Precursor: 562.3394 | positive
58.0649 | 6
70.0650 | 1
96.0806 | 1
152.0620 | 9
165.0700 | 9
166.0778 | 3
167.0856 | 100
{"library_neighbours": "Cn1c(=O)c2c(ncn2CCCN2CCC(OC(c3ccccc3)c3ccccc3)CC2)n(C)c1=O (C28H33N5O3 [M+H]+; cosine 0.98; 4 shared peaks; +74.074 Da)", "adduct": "[M+H]+", "formula": "C32H43N5O4", "fragments": "167.0856 C13H11+, 166.0778 C13H10+, 165.0700 C13H9+, 58.0649 C3H8N+", "smiles": "CNC(C)C(=O)NC1CN(C(=O)CC(C)C)CCC2CCC(C(=O)NC(c3ccccc3)c3ccccc3)N2C1=O", "instrument": "Orbitrap ID-X", "collision_energy": "NCE 60"}
